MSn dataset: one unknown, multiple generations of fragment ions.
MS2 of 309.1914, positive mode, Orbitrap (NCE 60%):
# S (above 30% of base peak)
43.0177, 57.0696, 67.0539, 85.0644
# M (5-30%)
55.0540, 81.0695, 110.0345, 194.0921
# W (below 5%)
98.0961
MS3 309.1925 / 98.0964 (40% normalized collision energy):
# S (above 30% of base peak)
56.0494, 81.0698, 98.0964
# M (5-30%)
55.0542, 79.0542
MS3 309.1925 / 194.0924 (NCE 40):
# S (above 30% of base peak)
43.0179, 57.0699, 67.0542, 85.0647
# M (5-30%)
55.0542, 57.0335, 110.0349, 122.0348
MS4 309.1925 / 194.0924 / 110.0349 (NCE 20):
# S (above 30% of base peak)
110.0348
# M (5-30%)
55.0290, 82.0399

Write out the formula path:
C15H25N4O3+, minus C9H13N3O3 gives C6H12N+
C15H25N4O3+, minus C6H13NO gives C9H12N3O2+, minus C5H8O gives C4H4N3O+
adduct	[M+H]+
formula	C15H24N4O3
smiles	O=C(Nc1cnn(CC2CCCO2)c1)NC1CCC(O)CC1
